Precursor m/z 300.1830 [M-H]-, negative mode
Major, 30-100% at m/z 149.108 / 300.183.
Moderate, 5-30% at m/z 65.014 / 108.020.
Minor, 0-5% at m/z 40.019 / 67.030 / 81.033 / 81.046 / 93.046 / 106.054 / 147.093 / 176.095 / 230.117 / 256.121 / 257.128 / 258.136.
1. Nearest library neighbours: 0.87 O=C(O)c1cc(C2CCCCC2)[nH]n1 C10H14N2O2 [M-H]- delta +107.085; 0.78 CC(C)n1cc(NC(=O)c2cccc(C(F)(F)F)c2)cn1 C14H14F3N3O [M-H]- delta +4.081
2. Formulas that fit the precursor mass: C16H23N5O (+0.1 ppm), C8H25ClFN9 (-0.9 ppm), C16H31NS2 (+1.6 ppm), C15H27NO5 (+4.5 ppm); 6 CHNOPSFCl formulas within 5 ppm
3. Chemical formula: C16H23N5O
4. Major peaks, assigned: 149.108 C9H13N2-, 108.020 C4H2N3O-, 65.014 C3HN2-
5. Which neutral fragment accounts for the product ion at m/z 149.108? C7H9N3O
6. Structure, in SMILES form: CC(C)n1cc(NC(=O)c2cc(C3CCCCC3)[nH]n2)cn1
7. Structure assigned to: 3-cyclohexyl-N-[1-(propan-2-yl)-1H-pyrazol-4-yl]-1H-pyrazole-5-carboxamide
8. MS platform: Orbitrap ID-X, MSn scans merged into one pseudo-MS2
9. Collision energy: merged NCE 20/40/45/60
